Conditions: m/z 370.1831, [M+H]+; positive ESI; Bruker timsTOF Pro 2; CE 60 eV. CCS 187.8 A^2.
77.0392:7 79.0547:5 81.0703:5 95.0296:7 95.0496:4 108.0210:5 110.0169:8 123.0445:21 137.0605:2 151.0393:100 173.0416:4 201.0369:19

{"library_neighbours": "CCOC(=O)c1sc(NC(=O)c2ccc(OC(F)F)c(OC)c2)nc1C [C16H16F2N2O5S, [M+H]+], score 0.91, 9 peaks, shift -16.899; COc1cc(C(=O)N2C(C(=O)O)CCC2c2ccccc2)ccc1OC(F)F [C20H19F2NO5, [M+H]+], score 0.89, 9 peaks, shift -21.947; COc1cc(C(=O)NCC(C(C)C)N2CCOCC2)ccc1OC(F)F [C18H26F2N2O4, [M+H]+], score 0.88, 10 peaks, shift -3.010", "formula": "C19H25F2NO4", "smiles": "C1CCCC12CN(C(=O)c1ccc(OC(F)F)c(OC)c1)CC(C)(C)O2"}
